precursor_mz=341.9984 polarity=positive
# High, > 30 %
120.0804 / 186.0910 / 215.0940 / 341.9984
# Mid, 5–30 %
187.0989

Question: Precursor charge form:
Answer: [M+H]+
Question: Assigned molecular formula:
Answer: C13H12INO2
Question: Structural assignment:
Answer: N(C(=O)c1ccco1)c1cc(C)c(I)cc1C
Question: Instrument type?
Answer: Orbitrap ID-X
Question: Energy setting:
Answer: 20% (normalized)
